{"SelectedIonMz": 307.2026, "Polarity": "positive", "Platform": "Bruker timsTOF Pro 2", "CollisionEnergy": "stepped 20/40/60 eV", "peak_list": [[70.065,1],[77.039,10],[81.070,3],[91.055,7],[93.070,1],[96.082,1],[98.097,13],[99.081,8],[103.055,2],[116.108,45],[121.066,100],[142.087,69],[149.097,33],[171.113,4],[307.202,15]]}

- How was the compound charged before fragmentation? [M+H]+
- What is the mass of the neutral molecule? 306.1943
- Formula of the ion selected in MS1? C17H27N2O3+
- Fragment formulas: 149.097 C10H13O+; 142.087 C7H12NO2+; 121.066 C8H9O+; 116.108 C6H14NO+; 99.081 C6H11O+; 98.097 C6H12N+; 91.055 C7H7+; 77.039 C6H5+
- What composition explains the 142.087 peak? C7H12NO2+
- Which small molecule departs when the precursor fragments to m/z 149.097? C7H14N2O2
- Which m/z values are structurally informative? 91.055 = benzyl/tropylium, 77.039 = phenyl
- Neutral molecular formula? C17H26N2O3
- In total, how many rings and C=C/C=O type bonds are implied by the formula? 6
- Groups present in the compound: alcohol; urea; benzene ring; pyrrolidine
- Enter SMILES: CCOc1ccc(CNC(=O)N2CCCC2(C)CO)cc1C
